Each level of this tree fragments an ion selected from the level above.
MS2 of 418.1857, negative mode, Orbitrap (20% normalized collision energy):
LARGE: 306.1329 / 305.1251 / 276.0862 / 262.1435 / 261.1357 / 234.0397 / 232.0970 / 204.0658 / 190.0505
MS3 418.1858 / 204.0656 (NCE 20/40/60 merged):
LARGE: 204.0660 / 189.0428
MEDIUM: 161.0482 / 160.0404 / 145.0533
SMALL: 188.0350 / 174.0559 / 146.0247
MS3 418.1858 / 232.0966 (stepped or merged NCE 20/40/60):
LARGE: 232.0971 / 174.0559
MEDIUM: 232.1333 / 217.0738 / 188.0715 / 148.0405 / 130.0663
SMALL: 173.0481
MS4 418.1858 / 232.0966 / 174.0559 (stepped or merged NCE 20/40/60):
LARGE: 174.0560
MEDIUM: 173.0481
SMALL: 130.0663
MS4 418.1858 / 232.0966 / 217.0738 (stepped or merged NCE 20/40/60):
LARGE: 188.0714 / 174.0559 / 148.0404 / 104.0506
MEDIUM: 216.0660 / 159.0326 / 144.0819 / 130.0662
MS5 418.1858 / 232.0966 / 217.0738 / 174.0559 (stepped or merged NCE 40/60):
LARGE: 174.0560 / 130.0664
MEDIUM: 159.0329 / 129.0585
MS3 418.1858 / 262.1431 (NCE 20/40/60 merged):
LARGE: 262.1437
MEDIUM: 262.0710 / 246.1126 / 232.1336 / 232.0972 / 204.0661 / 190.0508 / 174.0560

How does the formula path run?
C22H28NO7-, minus C11H18O4 gives C11H10NO3-
C22H28NO7-, minus C7H8O4 gives C15H20NO3-
adduct: [M-H]-
formula: C22H29NO7
class: Organic acids and derivatives > Carboxylic acids and derivatives > Amino acids, peptides, and analogues
smiles: CCC(C)C(C(=O)O)N1Cc2c(OCC=C(C)C)c(C)c(OC)c(C(=O)O)c2C1=O
